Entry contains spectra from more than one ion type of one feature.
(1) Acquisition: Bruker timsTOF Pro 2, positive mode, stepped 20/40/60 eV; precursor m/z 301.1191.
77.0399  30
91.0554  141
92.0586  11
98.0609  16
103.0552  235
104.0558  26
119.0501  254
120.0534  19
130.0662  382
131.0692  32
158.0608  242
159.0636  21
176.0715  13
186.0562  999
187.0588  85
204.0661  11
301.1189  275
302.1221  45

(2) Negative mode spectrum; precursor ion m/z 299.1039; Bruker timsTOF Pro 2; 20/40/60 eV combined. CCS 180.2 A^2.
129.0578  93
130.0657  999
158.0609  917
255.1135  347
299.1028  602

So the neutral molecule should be 300.1118 from 301.1191 as [M+H]+; 300.1112 from 299.1039 as [M-H]-.
Candidate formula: C16H16N2O4. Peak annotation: from the [M+H]+ precursor, 186.0562 C11H8NO2+; 158.0608 C10H8NO+; 130.0662 C9H8N+; 91.0554 C7H7+; 77.0399 C6H5+. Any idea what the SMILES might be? Cc1ccc(-c2ocnc2C(=O)N2CCC(C(=O)O)C2)cc1.
